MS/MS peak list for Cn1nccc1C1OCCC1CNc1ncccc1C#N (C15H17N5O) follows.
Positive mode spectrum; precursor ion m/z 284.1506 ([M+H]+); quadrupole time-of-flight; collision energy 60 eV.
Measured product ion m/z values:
103.0295 100 C6H3N2+
105.0455 78 C6H5N2+
132.0562 64 C7H6N3+
78.0343 42 C5H4N+
121.0767 38 C7H9N2+
122.0841 21 C7H10N2+
76.0185 20 C5H2N+
94.0659 20
107.0610 17 C6H7N2+
95.0610 15 C5H7N2+
106.0654 12 C7H8N+
123.0919 9 C7H11N2+
80.0498 9 C5H6N+
93.0575 7 C6H7N+
135.0918 7 C8H11N2+
119.0609 6 C7H7N2+
CCS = 160.7
